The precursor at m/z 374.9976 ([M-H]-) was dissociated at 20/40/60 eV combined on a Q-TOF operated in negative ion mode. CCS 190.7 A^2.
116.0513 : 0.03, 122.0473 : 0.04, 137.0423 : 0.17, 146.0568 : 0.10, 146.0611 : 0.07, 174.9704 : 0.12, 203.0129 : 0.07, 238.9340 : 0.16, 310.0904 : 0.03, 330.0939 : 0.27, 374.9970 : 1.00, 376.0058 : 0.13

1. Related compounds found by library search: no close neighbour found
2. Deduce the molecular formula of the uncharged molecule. C14H14Cl2N2O4S
3. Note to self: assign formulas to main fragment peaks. 238.9340 C7H5Cl2O3S-, 174.9704 C7H5Cl2O-
4. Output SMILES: COc1cc(Cl)c(S(=O)(=O)Nc2c(C)ccn(C)c2=O)cc1Cl
